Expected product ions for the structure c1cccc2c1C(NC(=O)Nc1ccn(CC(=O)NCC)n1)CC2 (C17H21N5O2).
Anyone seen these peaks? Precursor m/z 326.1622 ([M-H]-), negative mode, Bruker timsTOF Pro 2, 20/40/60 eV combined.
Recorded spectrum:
mass/charge;intensity;label
81.033;25;
94.041;20;C4H4N3-
96.057;8;C4H6N3-
122.035;2;C5H4N3O-
167.094;100;C7H11N4O-
193.073;18;C8H9N4O2-
280.169;4;
326.163;12;C17H20N5O2-
CCS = 187.0
